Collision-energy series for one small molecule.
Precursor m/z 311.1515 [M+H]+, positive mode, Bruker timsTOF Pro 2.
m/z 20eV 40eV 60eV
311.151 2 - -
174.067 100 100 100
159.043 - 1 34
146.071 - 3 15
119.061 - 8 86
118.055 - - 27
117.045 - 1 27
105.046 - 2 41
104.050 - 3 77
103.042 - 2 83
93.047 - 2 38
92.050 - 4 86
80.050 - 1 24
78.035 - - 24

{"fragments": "174.067 C9H8N3O+, 146.071 C8H8N3+, 117.045 C7H5N2+, 104.050 C7H6N+, 103.042 C7H5N+, 93.047 C5H5N2+, 92.050 C6H6N+, 80.050 C5H6N+", "formula": "C17H18N4O2", "smiles": "CCOc1ccc(NC(=O)c2cnn(C)c2-n2cccc2)cc1"}
